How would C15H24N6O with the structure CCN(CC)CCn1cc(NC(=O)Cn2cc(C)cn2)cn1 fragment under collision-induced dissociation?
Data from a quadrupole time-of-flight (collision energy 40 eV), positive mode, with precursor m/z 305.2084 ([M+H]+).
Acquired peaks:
less abundant (5-30%): m/z 123.0941 148.0869 [C8H10N3+] 155.0592 200.1175 207.1227 [C10H15N4O+] 219.1228 229.1120 246.1713 257.1395
abundant (>30%): m/z 191.1265 245.1399 274.1660 [C14H20N5O+]
CCS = 169.2
